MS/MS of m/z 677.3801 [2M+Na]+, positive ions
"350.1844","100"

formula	C19H25N3O2
instrument	Bruker timsTOF Pro 2
collision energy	40 eV
ccs	260.1
